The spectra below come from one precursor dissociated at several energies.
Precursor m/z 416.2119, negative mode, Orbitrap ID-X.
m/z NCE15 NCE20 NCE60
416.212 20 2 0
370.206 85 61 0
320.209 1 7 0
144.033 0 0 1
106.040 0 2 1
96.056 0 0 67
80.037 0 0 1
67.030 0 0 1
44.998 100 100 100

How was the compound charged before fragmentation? [M+HCOO]-. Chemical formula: C17H27F2N5O2. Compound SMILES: C1CN(C2(CNC(=O)NCc3nccn3C(F)F)CCCCC2)CCO1. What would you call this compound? 3-{[1-(difluoromethyl)-1H-imidazol-2-yl]methyl}-1-{[1-(morpholin-4-yl)cyclohexyl]methyl}urea.
